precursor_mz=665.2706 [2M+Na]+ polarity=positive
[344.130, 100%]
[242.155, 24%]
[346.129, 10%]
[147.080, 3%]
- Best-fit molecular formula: C17H23NO3S
- SMILES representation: CS(=O)(=O)CCCC(=O)N1CC2(CCCC2)c2ccccc21
- Which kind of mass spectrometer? Bruker timsTOF Pro 2
- Which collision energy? 60 eV
- CCS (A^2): 250.1
